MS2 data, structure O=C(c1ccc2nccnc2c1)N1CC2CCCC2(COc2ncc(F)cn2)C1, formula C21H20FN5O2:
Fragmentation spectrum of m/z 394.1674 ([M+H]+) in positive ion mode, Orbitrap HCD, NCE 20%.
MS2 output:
> 30 %:
157.039 [C9H5N2O+],280.144 [C17H18N3O+]
5–30 %:
107.085 [C8H11+],394.167 [C21H21FN5O2+]
≤ 5 %:
115.030 [C4H4FN2O+]
